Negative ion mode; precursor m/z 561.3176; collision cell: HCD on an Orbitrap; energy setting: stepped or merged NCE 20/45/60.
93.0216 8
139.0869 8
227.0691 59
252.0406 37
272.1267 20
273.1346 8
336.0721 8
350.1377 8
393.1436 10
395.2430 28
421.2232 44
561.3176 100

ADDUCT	[M-H]-
NEUTRAL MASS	562.3268
FORMULA	C31H42N6O4
SMILES	CCN1C(C)(C)CC(Oc2ccc(C(=O)Nc3ccc(NC(=O)Nc4cc(C(C)(C)C)on4)cc3)nc2)CC1(C)C
